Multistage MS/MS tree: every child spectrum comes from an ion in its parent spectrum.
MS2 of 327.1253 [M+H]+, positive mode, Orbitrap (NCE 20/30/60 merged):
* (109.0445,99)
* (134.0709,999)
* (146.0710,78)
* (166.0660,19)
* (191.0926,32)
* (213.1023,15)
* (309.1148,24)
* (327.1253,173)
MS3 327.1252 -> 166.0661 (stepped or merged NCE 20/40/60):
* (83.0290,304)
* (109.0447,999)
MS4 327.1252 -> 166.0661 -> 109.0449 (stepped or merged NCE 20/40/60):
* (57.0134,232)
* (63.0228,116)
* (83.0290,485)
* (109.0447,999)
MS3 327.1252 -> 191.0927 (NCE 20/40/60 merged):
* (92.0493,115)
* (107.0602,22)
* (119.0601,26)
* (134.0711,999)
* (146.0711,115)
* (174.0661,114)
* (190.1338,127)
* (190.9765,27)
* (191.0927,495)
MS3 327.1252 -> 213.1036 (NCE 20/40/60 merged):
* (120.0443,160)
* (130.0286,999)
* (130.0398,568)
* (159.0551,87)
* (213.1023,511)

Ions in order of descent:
C17H16FN4O2+ -(C8H7N3O)-> C9H9FNO+ -(C2H3NO)-> C7H6F+
C17H16FN4O2+ -(C8H5FO)-> C9H11N4O+
Formula: C17H15FN4O2
Smiles: C(NC(=O)Cc1ccccc1F)C(=O)Nc1nc2ccccc2[nH]1
Name: N-{[(1H-1,3-BENZODIAZOL-2-YL)CARBAMOYL]METHYL}-2-(2-FLUOROPHENYL)ACETAMIDE
